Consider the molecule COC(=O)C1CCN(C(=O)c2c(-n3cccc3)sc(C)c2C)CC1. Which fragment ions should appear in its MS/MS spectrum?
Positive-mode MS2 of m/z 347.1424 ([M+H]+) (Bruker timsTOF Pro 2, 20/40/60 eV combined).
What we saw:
[110.011,2] | [115.055,5] | [116.062,3] | [117.058,4] | [130.065,2] | [131.073,2]
[132.081,3] | [134.019,5] | [142.065,4] | [143.073,12] | [149.040,4] | [161.030,2]
[176.053,40] | [178.050,2] | [204.048,100] | [206.046,6]
Collision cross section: 178.6
